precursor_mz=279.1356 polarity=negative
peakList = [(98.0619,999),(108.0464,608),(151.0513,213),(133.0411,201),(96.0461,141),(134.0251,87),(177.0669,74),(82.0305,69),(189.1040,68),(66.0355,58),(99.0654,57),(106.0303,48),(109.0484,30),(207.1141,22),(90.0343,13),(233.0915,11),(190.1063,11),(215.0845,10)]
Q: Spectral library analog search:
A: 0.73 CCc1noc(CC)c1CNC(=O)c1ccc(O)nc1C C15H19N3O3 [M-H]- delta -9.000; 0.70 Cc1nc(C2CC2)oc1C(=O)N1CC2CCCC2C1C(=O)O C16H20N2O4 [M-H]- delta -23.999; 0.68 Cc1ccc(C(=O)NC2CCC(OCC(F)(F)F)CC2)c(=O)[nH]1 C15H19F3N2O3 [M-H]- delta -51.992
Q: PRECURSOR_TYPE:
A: [M-H]-
Q: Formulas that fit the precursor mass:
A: C14H26ClFS (+0.4 ppm), C14H20N2O4 (+2.0 ppm), C13H25ClO4 (-4.5 ppm); 18 CHNOPSFCl formulas within 10 ppm
Q: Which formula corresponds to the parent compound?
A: C14H20N2O4
Q: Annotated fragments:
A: 151.0513 C7H7N2O2-, 133.0411 C7H5N2O-, 108.0464 C6H6NO-, 98.0619 C5H8NO-, 96.0461 C5H6NO-
Q: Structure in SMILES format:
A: CCOC(=O)CCC(C)NC(=O)c1ccc(C)[nH]c1=O
Q: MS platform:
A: Bruker timsTOF Pro 2
Q: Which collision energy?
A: 40 eV
Q: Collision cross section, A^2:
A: 170.4
